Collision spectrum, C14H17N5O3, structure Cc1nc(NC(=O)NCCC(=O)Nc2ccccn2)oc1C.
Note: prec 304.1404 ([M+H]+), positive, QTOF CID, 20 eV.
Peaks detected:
95.0610(9%) "C5H7N2+"
113.0713(32%) "C5H9N2O+"
139.0505(57%) "C6H7N2O2+"
149.0712(100%) "C8H9N2O+"
166.0977(83%) "C8H12N3O+"
192.0773(68%) "C9H10N3O2+"
Collision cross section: 173.6
